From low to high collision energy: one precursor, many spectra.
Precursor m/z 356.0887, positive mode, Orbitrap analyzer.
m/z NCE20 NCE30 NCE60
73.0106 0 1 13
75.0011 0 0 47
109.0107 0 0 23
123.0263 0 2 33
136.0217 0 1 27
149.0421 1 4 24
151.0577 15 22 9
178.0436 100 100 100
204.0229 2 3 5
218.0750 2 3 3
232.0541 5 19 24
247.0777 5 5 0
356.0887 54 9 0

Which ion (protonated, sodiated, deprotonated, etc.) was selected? [M+H]+
Write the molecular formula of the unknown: C18H17N3OS2
Translate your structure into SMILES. CCC(Sc1ccccc1)C(=O)Nc1nnc(-c2ccccc2)s1
